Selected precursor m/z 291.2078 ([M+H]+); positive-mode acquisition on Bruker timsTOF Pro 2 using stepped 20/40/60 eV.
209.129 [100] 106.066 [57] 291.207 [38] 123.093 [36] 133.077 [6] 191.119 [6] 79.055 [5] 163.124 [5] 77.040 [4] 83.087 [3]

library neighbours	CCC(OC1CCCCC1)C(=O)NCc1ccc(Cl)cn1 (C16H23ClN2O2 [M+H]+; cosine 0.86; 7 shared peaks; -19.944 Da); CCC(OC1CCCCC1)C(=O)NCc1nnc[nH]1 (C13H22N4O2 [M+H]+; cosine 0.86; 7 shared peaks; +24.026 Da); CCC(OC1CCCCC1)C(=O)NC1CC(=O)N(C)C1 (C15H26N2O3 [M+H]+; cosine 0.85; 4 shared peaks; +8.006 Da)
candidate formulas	C14H27FN2O3 (-0.2 ppm), C16H31ClO2 (-2.5 ppm), C17H26N2O2 (+3.8 ppm); 9 CHNOPSFCl formulas within 10 ppm
formula	C17H26N2O2
name	2-(cyclohexyloxy)-N-[(3-methylpyridin-2-yl)methyl]butanamide
smiles	C1(OC(CC)C(=O)NCc2ncccc2C)CCCCC1
